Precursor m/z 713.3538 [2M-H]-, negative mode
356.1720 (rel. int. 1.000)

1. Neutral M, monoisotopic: 357.1801
2. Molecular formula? C18H23N5O3
3. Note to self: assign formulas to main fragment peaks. 356.1720 C18H22N5O3-
4. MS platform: Bruker timsTOF Pro 2
5. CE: stepped 20/40/60 eV
6. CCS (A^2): 267.5
